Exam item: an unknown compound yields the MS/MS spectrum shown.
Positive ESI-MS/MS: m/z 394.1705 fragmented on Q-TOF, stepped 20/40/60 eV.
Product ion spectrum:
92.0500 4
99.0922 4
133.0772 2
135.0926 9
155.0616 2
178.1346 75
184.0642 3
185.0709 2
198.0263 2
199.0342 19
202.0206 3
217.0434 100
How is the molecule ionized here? [M+H]+. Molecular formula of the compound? C21H23N5OS. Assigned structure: Cc1ccc(-c2ncccc2NC(=O)N2CCN(Cc3ccccn3)CC2)s1. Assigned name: N-[2-(5-methylthiophen-2-yl)pyridin-3-yl]-4-[(pyridin-2-yl)methyl]piperazine-1-carboxamide.
